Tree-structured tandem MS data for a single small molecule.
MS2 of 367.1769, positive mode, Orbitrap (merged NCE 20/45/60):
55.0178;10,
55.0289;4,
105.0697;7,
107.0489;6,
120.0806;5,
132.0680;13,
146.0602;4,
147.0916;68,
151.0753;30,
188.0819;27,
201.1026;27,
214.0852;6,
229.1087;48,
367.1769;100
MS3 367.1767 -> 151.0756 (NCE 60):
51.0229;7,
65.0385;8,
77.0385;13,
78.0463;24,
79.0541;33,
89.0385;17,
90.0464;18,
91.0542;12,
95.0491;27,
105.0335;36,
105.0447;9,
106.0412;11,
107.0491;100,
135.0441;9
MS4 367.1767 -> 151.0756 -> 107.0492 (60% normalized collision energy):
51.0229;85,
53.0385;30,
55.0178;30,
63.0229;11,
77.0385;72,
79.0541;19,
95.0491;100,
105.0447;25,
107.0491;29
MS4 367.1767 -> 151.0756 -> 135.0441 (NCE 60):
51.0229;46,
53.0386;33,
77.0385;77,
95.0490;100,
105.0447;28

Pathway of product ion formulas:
C20H23N4O3+ -(C11H12N4O)-> C9H11O2+ -(C2H4O)-> C7H7O+
C20H23N4O3+ -(C11H12N4O)-> C9H11O2+ -(CH4)-> C8H7O2+
{"adduct": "[M+H]+", "formula": "C20H22N4O3", "smiles": "COc1ccc(Cc2n[nH]c(Nc3cc(C)cc(C)c3)nc2=O)cc1OC"}
